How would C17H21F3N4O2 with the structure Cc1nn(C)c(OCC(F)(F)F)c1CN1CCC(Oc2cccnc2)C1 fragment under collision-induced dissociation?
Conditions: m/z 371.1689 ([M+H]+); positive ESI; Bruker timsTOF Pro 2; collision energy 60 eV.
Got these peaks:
(207.074, 18) [C8H10F3N2O+]; (124.063, 75) [C6H8N2O+]; (123.056, 100) [C6H7N2O+]; (96.045, 7); (95.061, 31) [C5H7N2+]; (81.046, 3)
